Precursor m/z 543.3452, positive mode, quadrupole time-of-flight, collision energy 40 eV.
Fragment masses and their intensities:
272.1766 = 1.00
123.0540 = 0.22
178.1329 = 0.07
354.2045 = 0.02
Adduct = [2M+H]+
Formula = C16H21N3O
Rdbe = 8
Smiles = CCc1ccc(CCNC(=O)c2cc(C)n(C)n2)cc1
